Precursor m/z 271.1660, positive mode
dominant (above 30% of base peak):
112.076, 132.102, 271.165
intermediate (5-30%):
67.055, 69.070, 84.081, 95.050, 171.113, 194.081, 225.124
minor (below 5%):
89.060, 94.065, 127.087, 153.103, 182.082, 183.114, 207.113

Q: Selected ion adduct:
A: [M+H]+
Q: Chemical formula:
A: C13H22N2O4
Q: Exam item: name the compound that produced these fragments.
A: ethyl 3-[N-methyl-1-(7-oxoazepan-2-yl)formamido]propanoate
Q: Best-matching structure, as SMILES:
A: CCOC(=O)CCN(C)C(=O)C1CCCCC(=O)N1
Q: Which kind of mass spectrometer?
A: Bruker timsTOF Pro 2
Q: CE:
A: stepped 20/40/60 eV
Q: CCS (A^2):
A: 164.7
